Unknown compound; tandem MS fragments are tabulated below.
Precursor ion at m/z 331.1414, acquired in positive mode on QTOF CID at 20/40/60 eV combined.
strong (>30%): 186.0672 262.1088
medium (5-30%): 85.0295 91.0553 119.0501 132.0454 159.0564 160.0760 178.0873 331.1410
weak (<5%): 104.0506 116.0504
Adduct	[M+H]+
Fragments	262.1088 C14H16NO4+; 186.0672 C10H8N3O+; 160.0760 C10H10NO+
Diagnostic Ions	91.0553 = benzyl/tropylium
Formula	C16H18N4O4
Rdbe	10
Name	2-(4-{2-[(1H-1,2,4-triazol-1-yl)methyl]benzoyl}morpholin-2-yl)acetic acid
Smiles	O=C(O)CC1CN(C(=O)c2ccccc2Cn2cncn2)CCO1
